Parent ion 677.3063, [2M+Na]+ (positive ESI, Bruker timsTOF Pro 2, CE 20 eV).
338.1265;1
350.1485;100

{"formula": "C18H21N3O3", "fragments": "350.1485 C18H21N3NaO3+"}
